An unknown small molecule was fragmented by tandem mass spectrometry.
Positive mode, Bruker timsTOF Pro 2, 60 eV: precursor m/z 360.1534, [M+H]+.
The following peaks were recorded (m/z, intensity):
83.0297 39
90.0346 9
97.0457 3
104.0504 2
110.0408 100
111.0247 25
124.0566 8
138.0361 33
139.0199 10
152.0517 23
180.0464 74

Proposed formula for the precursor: C16H21F3N3O3+. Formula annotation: C16H20F3N3O3. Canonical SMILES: CC(=O)Nc1ccc(F)c(C(=O)N2CCN(CC(F)(F)CO)CC2)c1.
